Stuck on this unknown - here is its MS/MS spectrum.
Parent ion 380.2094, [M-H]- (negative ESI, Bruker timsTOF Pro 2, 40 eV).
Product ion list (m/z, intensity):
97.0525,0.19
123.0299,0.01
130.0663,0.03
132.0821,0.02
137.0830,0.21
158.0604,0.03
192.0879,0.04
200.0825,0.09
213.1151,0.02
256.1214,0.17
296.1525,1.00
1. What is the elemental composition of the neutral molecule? C21H27N5O2
2. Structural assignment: Cc1nnc(NC(=O)C2Cc3ccccc3CN2C(=O)CC(C)C)n1C1CC1
